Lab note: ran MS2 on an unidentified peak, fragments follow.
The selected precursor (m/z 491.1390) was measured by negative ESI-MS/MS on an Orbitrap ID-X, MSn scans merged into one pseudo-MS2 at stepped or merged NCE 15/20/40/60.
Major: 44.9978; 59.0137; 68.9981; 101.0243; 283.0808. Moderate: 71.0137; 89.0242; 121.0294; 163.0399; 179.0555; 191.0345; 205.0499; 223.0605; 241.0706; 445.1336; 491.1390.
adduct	[M+HCOO]-
formula	C19H26O12
smiles	COC(=O)C1=COC(OC2OC(CO)C(O)C(O)C2O)C2C(COC(C)=O)=CC(O)C12
name	Daphylloside
reported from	Galium mollugo, Oldenlandia herbacea and 13 more
